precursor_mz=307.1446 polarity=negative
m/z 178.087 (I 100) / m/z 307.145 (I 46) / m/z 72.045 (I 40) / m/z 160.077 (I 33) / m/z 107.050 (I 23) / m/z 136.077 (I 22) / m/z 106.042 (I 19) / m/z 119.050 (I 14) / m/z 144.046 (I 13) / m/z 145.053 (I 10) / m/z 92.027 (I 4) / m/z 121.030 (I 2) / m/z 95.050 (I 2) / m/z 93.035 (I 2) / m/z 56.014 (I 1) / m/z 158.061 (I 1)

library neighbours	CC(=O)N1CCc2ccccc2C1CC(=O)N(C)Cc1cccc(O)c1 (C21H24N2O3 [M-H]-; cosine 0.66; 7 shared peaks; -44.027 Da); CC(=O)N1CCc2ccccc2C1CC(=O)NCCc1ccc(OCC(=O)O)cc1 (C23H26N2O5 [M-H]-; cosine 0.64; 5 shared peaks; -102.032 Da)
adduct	[M-H]-
formula	C19H20N2O2
smiles	CN(Cc1cccc(O)c1)C(=O)CCc1c[nH]c2ccccc12
instrument	Orbitrap ID-X, MSn scans merged into one pseudo-MS2
collision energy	NCE 20/30/40/45/60 merged
